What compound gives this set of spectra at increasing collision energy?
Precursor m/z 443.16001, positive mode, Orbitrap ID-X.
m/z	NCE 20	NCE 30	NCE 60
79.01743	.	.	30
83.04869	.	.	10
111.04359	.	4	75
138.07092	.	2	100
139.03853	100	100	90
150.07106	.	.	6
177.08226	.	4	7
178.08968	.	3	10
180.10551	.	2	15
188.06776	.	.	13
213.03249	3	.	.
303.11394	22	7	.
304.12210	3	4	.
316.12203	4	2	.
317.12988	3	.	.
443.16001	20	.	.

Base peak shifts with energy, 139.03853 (C7H7O3+) first, then 138.07092 (C8H9FN+) at the top of the ramp.
{"adduct": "[M+H]+", "fragments": "303.11394 C16H16FN2O3+; 180.10551 C10H13FN2+; 139.03853 C7H7O3+; 138.07092 C8H9FN+; 111.04359 C6H7O2+; 83.04869 C5H7O+; 79.01743 C5H3O+", "formula": "C23H23FN2O6", "smiles": "COC(=O)c1ccc(COc2coc(CN3CCN(c4ccccc4F)CC3)cc2=O)o1"}
